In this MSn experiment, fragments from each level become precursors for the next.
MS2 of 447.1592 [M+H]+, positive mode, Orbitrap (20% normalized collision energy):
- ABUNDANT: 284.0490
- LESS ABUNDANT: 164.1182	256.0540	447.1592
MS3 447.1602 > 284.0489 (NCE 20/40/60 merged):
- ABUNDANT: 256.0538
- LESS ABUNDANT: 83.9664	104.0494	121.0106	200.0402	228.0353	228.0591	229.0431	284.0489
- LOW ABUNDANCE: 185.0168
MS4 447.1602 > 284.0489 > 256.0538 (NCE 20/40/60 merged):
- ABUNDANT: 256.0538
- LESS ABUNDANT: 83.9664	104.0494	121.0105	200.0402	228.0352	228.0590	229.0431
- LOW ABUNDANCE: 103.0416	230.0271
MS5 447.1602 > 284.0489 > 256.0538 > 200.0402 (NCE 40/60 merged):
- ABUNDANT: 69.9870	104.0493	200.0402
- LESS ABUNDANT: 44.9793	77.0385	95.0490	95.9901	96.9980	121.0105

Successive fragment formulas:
C23H23N6O2S+ -(C9H13N3)-> C14H10N3O2S+ -(CO)-> C13H10N3OS+
{"formula": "C23H22N6O2S", "smiles": "Cc1nn(CC(=O)N2CCN(c3ccccn3)CC2)c(=O)c2nc(-c3ccccc3)sc12", "name": "7-METHYL-5-{2-OXO-2-[4-(PYRIDIN-2-YL)PIPERAZIN-1-YL]ETHYL}-2-PHENYL-4H,5H-[1,3]THIAZOLO[4,5-D]PYRIDAZIN-4-ONE"}
